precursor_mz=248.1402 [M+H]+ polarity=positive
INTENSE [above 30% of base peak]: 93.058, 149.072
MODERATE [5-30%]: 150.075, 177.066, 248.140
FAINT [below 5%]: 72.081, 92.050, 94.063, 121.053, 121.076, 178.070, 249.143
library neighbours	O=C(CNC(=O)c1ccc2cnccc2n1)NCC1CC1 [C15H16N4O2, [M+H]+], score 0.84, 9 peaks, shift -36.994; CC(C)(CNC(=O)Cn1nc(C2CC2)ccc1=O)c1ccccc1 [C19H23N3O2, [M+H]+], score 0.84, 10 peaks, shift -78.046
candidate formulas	C11H22NO3P (-3.3 ppm), C13H17N3O2 (+3.4 ppm), C12H22ClNO2 (-4.0 ppm); 6 CHNOPSFCl formulas within 10 ppm
formula	C13H17N3O2
fragments	177.066 C9H9N2O2+; 149.072 C8H9N2O+; 121.053 C7H7NO+; 93.058 C6H7N+; 92.050 C6H6N+
rdbe	7
groups	amide; pyridine; pyrrolidine
smiles	Cc1cc(C(=O)NCC(=O)N2CCCC2)ccn1
instrument	Bruker timsTOF Pro 2
collision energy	20/40/60 eV combined
ccs	165.5
